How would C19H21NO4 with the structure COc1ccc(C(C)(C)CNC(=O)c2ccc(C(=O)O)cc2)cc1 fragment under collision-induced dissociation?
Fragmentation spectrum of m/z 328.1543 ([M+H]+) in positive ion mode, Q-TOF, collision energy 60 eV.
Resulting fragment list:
tall, above 30% of base peak: 121.0652, 121.0289
medium, 5-30%: 91.0549, 149.0237, 77.0393, 78.0469, 65.0394, 79.0551
